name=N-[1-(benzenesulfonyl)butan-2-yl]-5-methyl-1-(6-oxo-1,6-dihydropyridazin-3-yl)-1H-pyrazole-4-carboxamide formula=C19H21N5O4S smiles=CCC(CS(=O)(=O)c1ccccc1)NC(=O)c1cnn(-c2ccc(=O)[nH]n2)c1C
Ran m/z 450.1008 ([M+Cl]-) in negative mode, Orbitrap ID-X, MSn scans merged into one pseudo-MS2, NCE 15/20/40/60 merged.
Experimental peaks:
41.9981 ... 5, 63.9619 ... 11, 141.0011 ... 32, 147.0558 ... 3, 155.0166 ... 4, 159.0919 ... 4, 175.0620 ... 4, 178.0979 ... 5, 216.1135 ... 3, 218.0678 ... 19, 242.1043 ... 3, 244.0829 ... 5, 258.0990 ... 4, 272.1147 ... 29, 414.1242 ... 100
